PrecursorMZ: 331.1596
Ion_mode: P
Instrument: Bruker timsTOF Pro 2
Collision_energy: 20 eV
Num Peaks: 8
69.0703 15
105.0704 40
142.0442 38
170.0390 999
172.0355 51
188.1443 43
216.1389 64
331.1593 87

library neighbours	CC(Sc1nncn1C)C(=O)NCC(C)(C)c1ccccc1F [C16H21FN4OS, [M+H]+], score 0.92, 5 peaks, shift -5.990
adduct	[M+H]+
candidate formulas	C17H22N4OS (+2.7 ppm), C10H23FN4O7 (-8.3 ppm), C10H27N4O4PS (+9.9 ppm); 46 CHNOPSFCl formulas within 10 ppm
formula	C17H22N4OS
rdbe	9
smiles	C=CCN(CCc1ccccc1)C(=O)C(C)Sc1nncn1C
name	2-[(4-methyl-4H-1,2,4-triazol-3-yl)sulfanyl]-N-(2-phenylethyl)-N-(prop-2-en-1-yl)propanamide
